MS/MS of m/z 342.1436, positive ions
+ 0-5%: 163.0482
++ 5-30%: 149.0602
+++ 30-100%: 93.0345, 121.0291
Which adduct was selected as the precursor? [M+H]+. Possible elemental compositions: C16H18F3N3O2 (+3.6 ppm), C19H15N7 (-7.5 ppm), C21H18F3N (-8.2 ppm); 54 CHNOPSFCl formulas within 10 ppm. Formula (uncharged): C16H18F3N3O2. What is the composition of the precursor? C16H19F3N3O2+. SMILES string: C(C)Oc1ccc(C(=O)N(C)Cc2nccn2CC(F)(F)F)cc1. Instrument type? Bruker timsTOF Pro 2. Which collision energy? 60 eV. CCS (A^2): 179.4.
